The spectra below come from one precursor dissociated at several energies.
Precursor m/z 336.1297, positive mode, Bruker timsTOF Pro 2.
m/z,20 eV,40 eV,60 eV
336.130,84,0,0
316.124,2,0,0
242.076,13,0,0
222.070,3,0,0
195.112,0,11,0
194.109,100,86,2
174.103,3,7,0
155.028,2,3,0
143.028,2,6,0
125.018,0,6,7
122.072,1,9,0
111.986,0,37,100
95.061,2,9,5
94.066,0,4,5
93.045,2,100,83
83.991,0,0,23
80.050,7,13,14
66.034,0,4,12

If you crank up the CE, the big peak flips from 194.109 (C10H13FN3+) to 111.986 (C4H2NOS+).
Which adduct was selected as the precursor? [M+H]+
For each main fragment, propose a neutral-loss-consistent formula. 242.076 C10H13FN3OS+, 194.109 C10H13FN3+, 111.986 C4H2NOS+, 93.045 C5H5N2+
Formula: C15H18FN5OS
Best-matching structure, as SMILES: CN(CC1CC(F)CN1Cc1cncnc1)C(=O)c1cscn1
